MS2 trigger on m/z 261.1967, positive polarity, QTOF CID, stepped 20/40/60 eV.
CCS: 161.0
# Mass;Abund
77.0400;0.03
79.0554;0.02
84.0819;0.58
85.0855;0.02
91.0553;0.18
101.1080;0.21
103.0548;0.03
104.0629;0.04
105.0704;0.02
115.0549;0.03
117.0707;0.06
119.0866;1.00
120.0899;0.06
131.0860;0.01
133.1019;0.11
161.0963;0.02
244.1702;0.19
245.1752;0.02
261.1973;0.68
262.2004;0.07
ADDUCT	[M+H]+
NEUTRAL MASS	260.1889
PRECURSOR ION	C16H25N2O+
FRAGMENTS	244.1702 C16H22NO+, 133.1019 C10H13+, 119.0866 C9H11+, 117.0707 C9H9+, 104.0629 C8H8+, 101.1080 C5H13N2+, 91.0553 C7H7+, 84.0819 C5H10N+
NEUTRAL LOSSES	H3N (ammonia) to 244.1702
DIAGNOSTIC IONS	91.0553 = benzyl/tropylium; 84.0819 = tetrahydropyridinium (piperidine type); 77.0400 = phenyl
FORMULA	C16H24N2O
RDBE	6
GROUPS	amide, primary amine, benzene ring, piperidine
SMILES	Cc1ccc(CCC(=O)N2CCC(N)CC2)c(C)c1
NAME	1-(4-aminopiperidin-1-yl)-3-(2,4-dimethylphenyl)propan-1-one
